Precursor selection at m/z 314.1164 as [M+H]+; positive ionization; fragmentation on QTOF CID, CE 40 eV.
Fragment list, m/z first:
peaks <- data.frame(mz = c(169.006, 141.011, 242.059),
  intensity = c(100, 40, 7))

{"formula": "C15H20ClNO4", "precursor_ion": "C15H21ClNO4+", "fragments": "242.059 C11H13ClNO3+; 169.006 C8H6ClO2+; 141.011 C7H6ClO+", "smiles": "C1CN(Cc2ccc(C(=O)O)c(Cl)c2)CC(C)(COC)O1"}
